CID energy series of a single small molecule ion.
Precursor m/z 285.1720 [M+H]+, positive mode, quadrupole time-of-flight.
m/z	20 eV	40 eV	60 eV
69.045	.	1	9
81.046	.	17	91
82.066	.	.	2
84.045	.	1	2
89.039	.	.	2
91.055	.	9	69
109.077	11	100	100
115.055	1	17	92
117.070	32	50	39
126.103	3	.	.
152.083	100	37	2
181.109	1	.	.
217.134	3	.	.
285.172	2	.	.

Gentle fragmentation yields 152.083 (C7H10N3O+) as the main ion, while stronger fragmentation makes 109.077 (C6H9N2+) the main ion.
1. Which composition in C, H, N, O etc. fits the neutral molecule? C16H20N4O
2. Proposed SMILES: O=C(NCCCn1cccn1)N1CCC1c1ccccc1
